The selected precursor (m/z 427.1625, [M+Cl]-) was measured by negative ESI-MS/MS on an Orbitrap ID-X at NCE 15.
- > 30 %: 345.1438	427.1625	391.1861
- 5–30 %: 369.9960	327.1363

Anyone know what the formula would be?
C20H28N2O6
Resolved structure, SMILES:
CCOC(=O)C1OC1C(=O)NC(CC(C)C)C(=O)NCCc1ccc(O)cc1
Name:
JPM-OEt
